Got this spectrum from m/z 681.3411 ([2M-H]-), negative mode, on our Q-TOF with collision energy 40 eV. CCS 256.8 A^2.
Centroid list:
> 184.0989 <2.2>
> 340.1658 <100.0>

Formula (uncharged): C19H23N3O3. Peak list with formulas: 340.1658 C19H22N3O3-. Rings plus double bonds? 10. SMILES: CN(Cc1cnn(-c2ccccc2)c1)C(=O)C1CCCC(C(=O)O)C1.
